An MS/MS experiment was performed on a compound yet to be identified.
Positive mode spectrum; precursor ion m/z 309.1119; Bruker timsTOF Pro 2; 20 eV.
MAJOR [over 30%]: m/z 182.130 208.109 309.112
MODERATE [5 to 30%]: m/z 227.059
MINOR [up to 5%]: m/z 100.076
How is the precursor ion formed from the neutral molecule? [M+H]+. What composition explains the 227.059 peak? C10H12ClN2O2+. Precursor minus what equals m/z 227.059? C4H6N2. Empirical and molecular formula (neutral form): C14H17ClN4O2. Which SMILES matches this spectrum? Cc1cnn(CC2CN(C(=O)c3cc(Cl)c[nH]3)CCO2)c1.
